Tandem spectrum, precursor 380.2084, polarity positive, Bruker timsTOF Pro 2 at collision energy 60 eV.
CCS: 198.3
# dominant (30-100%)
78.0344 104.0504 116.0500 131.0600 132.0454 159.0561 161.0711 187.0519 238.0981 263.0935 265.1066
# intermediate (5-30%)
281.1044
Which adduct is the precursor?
[M+H]+
Which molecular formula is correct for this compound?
C21H25N5O2
Connectivity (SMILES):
CCCc1noc2nc(C3CC3)cc(C(=O)Nc3cc(CN(C)C)ccn3)c12
